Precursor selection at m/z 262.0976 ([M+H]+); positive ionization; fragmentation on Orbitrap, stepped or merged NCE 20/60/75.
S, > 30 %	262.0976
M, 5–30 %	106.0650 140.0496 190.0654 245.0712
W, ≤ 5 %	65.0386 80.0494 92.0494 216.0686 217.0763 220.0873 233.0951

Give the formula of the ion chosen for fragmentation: C16H12N3O+. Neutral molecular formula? C16H11N3O. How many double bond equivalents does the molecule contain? 13. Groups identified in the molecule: aniline nitrogen; benzene ring. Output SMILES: c1ccc2c(=N)cc3oc4cc(N)ccc4nc-3c2c1. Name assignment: 9-amino-5-imino-5h-benzo[a]phenoxazine.
